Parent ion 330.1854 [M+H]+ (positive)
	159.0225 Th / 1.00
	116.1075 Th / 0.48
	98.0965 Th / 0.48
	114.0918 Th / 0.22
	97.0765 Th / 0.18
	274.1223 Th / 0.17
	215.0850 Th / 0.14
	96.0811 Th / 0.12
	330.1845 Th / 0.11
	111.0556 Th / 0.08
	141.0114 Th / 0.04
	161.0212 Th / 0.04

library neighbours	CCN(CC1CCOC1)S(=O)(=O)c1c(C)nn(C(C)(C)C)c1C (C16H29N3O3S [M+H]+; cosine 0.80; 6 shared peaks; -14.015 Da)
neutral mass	329.1773
candidate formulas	C15H27N3O3S (+2.5 ppm), C11H26F2N5O2P (-3.3 ppm), C17H25F2NO3 (-6.5 ppm); 33 CHNOPSFCl formulas within 10 ppm
formula	C15H27N3O3S
fragments	159.0225 C5H7N2O2S+; 116.1075 C6H14NO+; 98.0965 C6H12N+
groups	alcohol, sulfonamide, pyrrolidine, pyrazole
smiles	n1(CC(C)C)nc(C)c(S(=O)(=O)N2CC(C)C(CO)C2)c1C
instrument	Bruker timsTOF Pro 2
collision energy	40 eV
ccs	178.0
